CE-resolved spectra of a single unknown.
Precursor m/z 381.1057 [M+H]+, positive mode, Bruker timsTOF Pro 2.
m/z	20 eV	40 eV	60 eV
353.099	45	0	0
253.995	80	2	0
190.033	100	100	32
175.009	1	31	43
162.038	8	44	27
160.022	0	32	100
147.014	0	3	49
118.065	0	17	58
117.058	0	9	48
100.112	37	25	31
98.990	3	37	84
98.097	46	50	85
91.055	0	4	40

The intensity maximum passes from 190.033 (C10H8NOS+) at low energy to 160.022 (C9H6NS+) at high energy.
What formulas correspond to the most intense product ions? 190.033 C10H8NOS+; 162.038 C9H8NS+; 160.022 C9H6NS+; 147.014 C8H5NS+; 100.112 C6H14N+; 98.097 C6H12N+. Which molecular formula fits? C16H20N4O3S2. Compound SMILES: c1cc(S(=O)(=O)N2CCC(C)CC2)ccc1NC(=O)c1snnc1C.
